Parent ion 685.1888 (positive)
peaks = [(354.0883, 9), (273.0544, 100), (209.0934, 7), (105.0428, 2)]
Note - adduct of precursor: [2M+Na]+
Q: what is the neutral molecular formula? C16H17N3O3S
What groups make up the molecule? aniline nitrogen; sulfonamide; benzene ring; furan; imidazole
SMILES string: c1c(S(=O)(=O)N(Cc2ccco2)c2ccc(C)cc2)ncn1C
Instrument: Bruker timsTOF Pro 2
Which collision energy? 60 eV
CCS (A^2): 247.9
